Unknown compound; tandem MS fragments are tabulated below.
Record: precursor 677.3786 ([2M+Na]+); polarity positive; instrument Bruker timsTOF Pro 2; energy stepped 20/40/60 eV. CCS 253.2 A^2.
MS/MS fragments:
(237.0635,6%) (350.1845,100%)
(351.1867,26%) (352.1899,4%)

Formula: C19H25N3O2
Smiles: CN(C(=O)NCCc1coc(-c2ccccc2)n1)C1CCCCC1
